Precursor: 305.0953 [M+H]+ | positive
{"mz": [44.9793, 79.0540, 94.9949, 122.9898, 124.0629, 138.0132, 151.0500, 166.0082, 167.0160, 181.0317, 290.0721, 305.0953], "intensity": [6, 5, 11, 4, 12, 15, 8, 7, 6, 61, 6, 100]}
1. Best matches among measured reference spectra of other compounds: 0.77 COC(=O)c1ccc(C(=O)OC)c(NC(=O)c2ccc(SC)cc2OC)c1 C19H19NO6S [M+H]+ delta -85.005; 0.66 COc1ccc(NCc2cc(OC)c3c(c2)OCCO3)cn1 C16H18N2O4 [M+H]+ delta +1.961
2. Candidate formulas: C15H16N2O3S (-0.5 ppm), C9H15F3N2O6 (-0.6 ppm), C14H18ClFO4 (+0.9 ppm), C10H23Cl2N2O2P (+2.0 ppm); 30 CHNOPSFCl formulas within 5 ppm
3. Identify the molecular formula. C15H16N2O3S
4. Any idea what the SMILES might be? COc1ccc(NC(=O)c2ccc(SC)cc2OC)cn1
5. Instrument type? Orbitrap ID-X, MSn scans merged into one pseudo-MS2
6. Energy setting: stepped or merged NCE 20/40/45/60
